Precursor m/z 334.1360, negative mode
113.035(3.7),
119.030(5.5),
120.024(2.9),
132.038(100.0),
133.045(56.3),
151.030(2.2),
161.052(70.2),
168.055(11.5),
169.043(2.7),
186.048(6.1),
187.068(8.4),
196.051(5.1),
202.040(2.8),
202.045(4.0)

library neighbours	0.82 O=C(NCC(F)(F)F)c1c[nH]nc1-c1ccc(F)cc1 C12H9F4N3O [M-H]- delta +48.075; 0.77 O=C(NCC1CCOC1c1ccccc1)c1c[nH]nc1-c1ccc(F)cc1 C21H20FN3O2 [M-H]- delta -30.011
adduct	[M-H]-
formula	C20H18FN3O
smiles	O=C(NC1CC1Cc1ccccc1)c1c[nH]nc1-c1ccc(F)cc1
name	N-(2-benzylcyclopropyl)-3-(4-fluorophenyl)-1H-pyrazole-4-carboxamide
instrument	Bruker timsTOF Pro 2
collision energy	60 eV
ccs	207.1
